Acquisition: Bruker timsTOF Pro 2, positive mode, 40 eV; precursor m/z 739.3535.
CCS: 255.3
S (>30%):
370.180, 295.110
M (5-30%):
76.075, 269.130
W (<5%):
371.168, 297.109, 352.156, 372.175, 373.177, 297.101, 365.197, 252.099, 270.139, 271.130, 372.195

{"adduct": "[2M+H]+", "formula": "C17H27N3O4S", "name": "1-{1-[4-(ethanesulfonyl)phenyl]piperidin-4-yl}-3-(1-hydroxypropan-2-yl)urea", "smiles": "N1(c2ccc(S(=O)(=O)CC)cc2)CCC(NC(=O)NC(C)CO)CC1"}
